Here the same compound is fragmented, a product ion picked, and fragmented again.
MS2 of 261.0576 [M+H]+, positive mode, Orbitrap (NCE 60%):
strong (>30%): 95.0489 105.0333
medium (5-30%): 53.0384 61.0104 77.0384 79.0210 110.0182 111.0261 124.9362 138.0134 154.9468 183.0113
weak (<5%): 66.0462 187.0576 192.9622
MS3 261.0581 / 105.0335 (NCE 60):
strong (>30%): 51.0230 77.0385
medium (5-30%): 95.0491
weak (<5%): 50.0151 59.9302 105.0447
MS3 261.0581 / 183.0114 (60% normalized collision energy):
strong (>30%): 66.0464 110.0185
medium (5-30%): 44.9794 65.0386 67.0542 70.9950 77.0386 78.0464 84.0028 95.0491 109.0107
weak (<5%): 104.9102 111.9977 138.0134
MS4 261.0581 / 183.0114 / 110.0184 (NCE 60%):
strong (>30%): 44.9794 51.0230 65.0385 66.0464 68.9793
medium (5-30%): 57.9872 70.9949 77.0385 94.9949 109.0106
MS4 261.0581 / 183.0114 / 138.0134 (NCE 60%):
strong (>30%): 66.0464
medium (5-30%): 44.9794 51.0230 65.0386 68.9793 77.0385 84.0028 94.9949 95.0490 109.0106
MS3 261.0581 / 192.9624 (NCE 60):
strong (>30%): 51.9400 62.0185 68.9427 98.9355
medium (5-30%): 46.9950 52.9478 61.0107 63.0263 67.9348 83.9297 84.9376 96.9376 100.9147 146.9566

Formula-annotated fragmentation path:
C14H13O3S+, minus C7H8O2S gives C7H5O+
C14H13O3S+, minus C6H6 gives C8H7O3S+, minus C2HO3 gives C6H6S+
C14H13O3S+, minus C6H6 gives C8H7O3S+, minus CHO2 gives C7H6OS+
1. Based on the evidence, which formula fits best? C14H12O3S
2. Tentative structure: CC(C(=O)O)c1ccc(C(=O)c2ccccc2)s1
3. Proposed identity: tiaprofenic acid
